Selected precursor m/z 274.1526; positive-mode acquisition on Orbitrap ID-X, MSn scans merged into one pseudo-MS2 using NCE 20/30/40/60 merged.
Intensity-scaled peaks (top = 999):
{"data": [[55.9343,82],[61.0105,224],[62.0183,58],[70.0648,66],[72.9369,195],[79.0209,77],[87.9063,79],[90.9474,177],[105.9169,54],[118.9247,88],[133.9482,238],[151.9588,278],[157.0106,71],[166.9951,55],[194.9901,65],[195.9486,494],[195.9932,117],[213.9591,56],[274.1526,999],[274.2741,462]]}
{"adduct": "[M+Na]+", "candidate_formulas": "C13H21N3O2 (0.0 ppm), C8H22ClN7 (+3.4 ppm), C10H22FN3O3 (-4.5 ppm)", "formula": "C13H21N3O2", "smiles": "CC(C)NC(=O)Nc1cc(C2(C)CCCC2)on1"}
